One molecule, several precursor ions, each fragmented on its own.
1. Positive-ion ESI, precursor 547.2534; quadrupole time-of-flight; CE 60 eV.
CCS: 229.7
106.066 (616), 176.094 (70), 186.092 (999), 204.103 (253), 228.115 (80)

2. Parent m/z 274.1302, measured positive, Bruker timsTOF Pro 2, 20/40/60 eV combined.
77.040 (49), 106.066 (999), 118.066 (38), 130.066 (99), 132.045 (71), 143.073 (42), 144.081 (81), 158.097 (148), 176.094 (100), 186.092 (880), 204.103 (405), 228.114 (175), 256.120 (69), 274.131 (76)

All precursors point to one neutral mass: 273.1231 from 547.2534 as [2M+H]+, 273.1229 from 274.1302 as [M+H]+.
{"formula": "C13H15N5O2", "fragments": "from the [2M+H]+ precursor, 204.103 C12H14NO2+, 186.092 C12H12NO+, 176.094 C8H10N5+, 106.066 C7H8N+", "smiles": "O=C(Nc1ccc(Cc2nnn[nH]2)cc1)C1(O)CCC1"}
